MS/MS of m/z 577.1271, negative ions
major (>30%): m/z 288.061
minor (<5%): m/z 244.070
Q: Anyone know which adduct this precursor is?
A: [2M-H]-
Q: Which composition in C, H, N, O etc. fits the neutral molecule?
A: C11H10F3N3O3
Q: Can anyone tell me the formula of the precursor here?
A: C22H19F6N6O6-
Q: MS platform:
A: Bruker timsTOF Pro 2
Q: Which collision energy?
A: 20 eV
Q: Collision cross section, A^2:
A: 216.2
